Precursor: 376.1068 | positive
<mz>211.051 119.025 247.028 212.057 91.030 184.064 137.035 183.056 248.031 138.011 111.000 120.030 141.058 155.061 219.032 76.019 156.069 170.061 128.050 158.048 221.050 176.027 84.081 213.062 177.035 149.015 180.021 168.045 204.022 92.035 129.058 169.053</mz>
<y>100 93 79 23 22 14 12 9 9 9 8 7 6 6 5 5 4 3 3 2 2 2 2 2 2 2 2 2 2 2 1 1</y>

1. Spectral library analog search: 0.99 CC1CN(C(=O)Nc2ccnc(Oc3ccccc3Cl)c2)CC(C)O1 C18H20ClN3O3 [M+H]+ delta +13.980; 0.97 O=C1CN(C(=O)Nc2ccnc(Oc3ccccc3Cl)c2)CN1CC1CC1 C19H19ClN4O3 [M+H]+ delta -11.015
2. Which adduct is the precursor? [M+H]+
3. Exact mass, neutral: 375.0986
4. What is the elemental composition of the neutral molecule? C18H18ClN3O4
5. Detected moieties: carboxylic acid; urea; benzene ring; pyridine; piperidine; aryl chloride
6. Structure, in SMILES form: OC(=O)C1CCN(C(=O)Nc2ccnc(Oc3ccccc3Cl)c2)CC1
7. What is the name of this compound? 1-{[2-(2-chlorophenoxy)pyridin-4-yl]carbamoyl}piperidine-4-carboxylic acid
8. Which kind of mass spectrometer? Bruker timsTOF Pro 2
9. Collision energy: 60 eV
10. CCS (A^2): 190.6
